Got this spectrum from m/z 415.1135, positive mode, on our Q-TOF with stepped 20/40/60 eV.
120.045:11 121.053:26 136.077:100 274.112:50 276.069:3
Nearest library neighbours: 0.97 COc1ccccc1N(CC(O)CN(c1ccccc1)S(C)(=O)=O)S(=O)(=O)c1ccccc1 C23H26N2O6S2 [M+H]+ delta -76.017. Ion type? [M+H]+. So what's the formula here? C21H19FN2O4S. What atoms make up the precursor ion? C21H20FN2O4S+. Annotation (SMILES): COc1ccccc1N(CC(=O)Nc1cccc(F)c1)S(=O)(=O)c1ccccc1.
